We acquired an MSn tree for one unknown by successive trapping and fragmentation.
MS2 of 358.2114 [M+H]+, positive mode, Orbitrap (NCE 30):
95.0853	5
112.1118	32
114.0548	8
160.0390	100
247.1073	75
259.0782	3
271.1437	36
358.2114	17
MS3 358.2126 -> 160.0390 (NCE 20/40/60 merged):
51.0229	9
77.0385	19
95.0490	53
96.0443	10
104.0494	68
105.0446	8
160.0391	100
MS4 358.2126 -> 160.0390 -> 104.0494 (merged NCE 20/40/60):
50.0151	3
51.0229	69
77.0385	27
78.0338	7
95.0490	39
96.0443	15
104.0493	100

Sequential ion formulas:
C20H28N3O3+ -(C11H22N2O)-> C9H6NO2+ -(C2O2)-> C7H6N+
FORMULA: C20H27N3O3
SMILES: Cc1cc(C(=O)N2CCOCC2)ccc1NC(=O)N1CCC(C2CC2)C1
